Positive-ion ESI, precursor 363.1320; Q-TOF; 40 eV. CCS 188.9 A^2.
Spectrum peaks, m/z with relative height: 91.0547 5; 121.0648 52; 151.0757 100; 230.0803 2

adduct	[M+Na]+
candidate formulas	C19H20N2O4 (+1.4 ppm), C16H27ClF2OS (-3.4 ppm), C14H26FO6P (-6.8 ppm), C9H21ClF4N6O (+7.7 ppm), C17H19F3N2O2 (+8.6 ppm); 64 CHNOPSFCl formulas within 10 ppm
formula	C19H20N2O4
fragments	151.0757 C9H11O2+, 121.0648 C8H9O+, 91.0547 C7H7+
smiles	COc1ccc(CN(C)C(=O)COc2ccccc2C#N)c(OC)c1
